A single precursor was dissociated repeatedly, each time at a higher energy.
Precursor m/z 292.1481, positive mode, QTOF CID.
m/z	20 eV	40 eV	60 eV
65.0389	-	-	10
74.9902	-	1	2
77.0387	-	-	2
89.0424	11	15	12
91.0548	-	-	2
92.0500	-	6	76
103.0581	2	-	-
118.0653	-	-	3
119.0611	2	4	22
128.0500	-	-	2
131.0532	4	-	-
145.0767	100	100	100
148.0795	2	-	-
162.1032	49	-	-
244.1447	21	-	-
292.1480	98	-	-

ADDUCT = [M+H]+
FRAGMENTS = 244.1447 C14H18N3O+; 162.1032 C9H12N3+; 145.0767 C9H9N2+; 119.0611 C7H7N2+; 89.0424 C4H9S+
FORMULA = C15H21N3OS
SMILES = CCC(CC(=O)NC(C)c1nc2ccccc2[nH]1)SC
